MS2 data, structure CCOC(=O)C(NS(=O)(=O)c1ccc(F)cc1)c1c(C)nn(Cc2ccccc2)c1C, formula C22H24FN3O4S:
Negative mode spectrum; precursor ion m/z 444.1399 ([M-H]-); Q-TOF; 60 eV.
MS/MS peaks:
pic 95.0290 / 0.32
pic 110.0406 / 0.04
pic 120.0568 / 0.14
pic 158.9922 / 1.00 = C6H4FO2S-
pic 174.0026 / 0.15 = C6H5FNO2S-
pic 214.0783 / 0.36
pic 287.0415 / 0.02
Ion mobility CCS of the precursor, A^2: 216.1
